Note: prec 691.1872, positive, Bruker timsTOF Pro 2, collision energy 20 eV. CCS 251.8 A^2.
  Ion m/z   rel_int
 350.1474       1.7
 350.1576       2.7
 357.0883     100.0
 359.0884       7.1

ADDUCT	[2M+Na]+
NEUTRAL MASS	334.0987
FORMULA	C16H18N2O4S
